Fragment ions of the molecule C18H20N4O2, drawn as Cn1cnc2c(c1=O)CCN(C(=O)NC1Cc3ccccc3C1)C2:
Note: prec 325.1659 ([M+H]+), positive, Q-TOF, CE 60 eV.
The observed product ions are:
mz: 80.050, int: 44; mz: 91.055, int: 48 (C7H7+); mz: 92.050, int: 42; mz: 96.045, int: 23 (C5H6NO+); mz: 108.045, int: 21 (C6H6NO+); mz: 115.055, int: 100 (C9H7+); mz: 117.071, int: 80 (C9H9+); mz: 137.072, int: 34 (C7H9N2O+)
CCS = 181.6
